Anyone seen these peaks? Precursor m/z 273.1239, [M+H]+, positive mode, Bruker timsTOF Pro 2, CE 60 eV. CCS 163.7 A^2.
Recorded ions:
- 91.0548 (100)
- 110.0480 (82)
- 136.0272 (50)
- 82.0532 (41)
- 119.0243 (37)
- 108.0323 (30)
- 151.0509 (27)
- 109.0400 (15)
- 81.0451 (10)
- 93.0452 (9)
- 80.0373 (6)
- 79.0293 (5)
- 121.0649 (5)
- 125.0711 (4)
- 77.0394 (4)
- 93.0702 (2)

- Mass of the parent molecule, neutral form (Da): 272.1161
- Formula, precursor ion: C15H17N2O3+
- Formula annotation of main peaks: 136.0272 C6H4N2O2+, 110.0480 C5H6N2O+, 91.0548 C7H7+
- Peak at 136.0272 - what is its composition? C6H4N2O2+
- Name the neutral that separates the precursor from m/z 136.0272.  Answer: C9H13O
- What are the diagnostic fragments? 91.0548 = benzyl/tropylium
- MolecularFormula: C15H16N2O3
- Ring/double-bond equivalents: 9
- Functional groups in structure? amide; methoxy; benzene ring; pyridine
- What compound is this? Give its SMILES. COc1ccc(NC(=O)Cc2ccccc2OC)cn1
